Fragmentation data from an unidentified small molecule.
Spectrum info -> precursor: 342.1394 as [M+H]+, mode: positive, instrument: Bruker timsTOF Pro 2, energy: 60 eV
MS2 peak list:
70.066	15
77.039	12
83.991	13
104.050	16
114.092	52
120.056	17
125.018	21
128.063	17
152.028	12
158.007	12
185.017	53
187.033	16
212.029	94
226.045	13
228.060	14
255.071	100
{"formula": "C17H19N5OS", "smiles": "c1ccc(-c2nsc3c(NCCN4CCOCC4)ncnc23)cc1"}
